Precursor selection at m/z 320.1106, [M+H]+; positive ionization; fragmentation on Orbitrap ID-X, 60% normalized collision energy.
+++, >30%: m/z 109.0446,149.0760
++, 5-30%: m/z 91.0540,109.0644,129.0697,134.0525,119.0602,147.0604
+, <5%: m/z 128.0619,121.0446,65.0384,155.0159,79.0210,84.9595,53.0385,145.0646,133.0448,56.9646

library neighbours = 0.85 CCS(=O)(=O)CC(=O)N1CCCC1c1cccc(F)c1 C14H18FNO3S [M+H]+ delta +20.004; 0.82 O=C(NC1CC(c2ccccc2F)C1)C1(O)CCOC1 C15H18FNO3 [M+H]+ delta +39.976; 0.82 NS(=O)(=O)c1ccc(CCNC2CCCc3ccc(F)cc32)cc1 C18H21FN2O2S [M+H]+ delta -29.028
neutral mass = 319.1042
formula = C17H18FNO2S
fragments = 149.0760 C10H10F+; 109.0446 C7H6F+; 91.0540 C7H7+
diagnostic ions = 109.0446 = fluorobenzyl, 91.0540 = benzyl/tropylium
smiles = Cc1ccc(S(=O)(=O)N2CCCC2c2ccc(F)cc2)cc1
name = Ro 67-7476
